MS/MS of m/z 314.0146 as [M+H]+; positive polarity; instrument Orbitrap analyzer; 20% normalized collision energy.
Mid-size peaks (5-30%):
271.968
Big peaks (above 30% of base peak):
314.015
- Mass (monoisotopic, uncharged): 313.0076
- Predicted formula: C11H12IN3
- Product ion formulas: 271.968 C8H7IN3+
- Which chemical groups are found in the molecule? benzene ring; pyrimidine
- Which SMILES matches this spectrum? c1c(I)ccc2ncnc(NC(C)C)c12
